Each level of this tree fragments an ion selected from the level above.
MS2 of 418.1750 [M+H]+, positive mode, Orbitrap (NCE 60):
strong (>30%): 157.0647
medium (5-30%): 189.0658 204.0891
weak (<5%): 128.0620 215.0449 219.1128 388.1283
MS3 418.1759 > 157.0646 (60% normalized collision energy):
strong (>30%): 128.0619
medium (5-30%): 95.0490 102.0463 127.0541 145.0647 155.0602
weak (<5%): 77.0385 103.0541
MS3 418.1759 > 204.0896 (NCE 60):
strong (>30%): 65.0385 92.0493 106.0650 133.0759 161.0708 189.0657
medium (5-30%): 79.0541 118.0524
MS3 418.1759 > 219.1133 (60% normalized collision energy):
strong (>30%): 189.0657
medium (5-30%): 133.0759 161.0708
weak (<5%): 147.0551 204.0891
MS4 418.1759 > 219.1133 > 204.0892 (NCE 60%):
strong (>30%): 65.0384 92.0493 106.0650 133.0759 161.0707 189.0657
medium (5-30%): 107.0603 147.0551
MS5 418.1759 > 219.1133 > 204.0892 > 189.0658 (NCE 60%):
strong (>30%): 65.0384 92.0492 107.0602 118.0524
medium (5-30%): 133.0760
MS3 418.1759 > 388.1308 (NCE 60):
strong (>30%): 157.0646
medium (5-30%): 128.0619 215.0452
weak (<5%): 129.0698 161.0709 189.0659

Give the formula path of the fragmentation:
C24H24N3O4+ -(C13H15N3O3)-> C11H9O+
C24H24N3O4+ -(C13H12NO2)-> C11H12N2O2+
C24H24N3O4+ -(C12H9NO2)-> C12H15N2O2+ -(CH3)-> C11H12N2O2+ -(CH3)-> C10H9N2O2+
C24H24N3O4+ -(C2H6)-> C22H18N3O4+
Formula	C24H23N3O4
Smiles	COc1ccc(OC)c(-c2cc(C(=O)NCc3ccc(-c4ccoc4)cc3)n(C)n2)c1
